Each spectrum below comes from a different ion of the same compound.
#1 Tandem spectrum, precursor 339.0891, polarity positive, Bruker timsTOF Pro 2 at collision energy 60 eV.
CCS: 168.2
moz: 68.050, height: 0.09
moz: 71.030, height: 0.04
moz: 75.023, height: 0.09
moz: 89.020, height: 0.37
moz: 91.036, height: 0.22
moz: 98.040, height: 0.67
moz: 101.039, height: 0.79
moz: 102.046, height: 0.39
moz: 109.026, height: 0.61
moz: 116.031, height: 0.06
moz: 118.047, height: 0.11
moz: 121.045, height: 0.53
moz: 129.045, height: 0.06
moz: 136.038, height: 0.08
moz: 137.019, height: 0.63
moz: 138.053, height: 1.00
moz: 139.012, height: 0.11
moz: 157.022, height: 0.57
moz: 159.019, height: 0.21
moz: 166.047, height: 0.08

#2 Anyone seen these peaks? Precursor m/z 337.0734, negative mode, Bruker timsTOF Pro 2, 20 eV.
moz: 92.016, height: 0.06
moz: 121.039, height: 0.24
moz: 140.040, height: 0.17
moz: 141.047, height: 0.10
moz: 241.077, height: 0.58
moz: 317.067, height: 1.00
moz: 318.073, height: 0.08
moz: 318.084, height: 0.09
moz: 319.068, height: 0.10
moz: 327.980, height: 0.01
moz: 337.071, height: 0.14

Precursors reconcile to 338.0818 from 339.0891 as [M+H]+, 338.0807 from 337.0734 as [M-H]-.
formula: C14H15ClF4N2O
fragments: from the [M+H]+ precursor, 138.053 C5H7F3N+; 121.045 C8H6F+; 109.026 C4H4F3+; 101.039 C8H5+; 98.040 C5H5FN+
smiles: O=C(NCCc1ccc(F)cc1Cl)C1CNCC1C(F)(F)F
